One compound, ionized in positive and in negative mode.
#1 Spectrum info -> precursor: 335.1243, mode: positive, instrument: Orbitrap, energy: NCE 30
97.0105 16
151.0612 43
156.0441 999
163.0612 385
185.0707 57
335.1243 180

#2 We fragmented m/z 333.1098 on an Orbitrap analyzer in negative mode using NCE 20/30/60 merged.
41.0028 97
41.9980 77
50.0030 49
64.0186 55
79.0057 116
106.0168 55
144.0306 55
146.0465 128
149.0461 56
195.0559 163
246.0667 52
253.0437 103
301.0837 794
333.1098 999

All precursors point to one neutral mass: 334.1170 from 335.1243 as [M+H]+; 334.1171 from 333.1098 as [M-H]-.
Formula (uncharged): C17H14N6O2
What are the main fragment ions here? from the [M-H]- precursor, 301.0837 C16H9N6O-; 149.0461 C6H5N4O-; 146.0465 C6H4N5-; 41.9980 CNO-; 41.0028 C2HO-
Structure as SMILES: C(NC(=O)c1ccc2ncccc2c1)c1nnc2ccc(OC)nn12
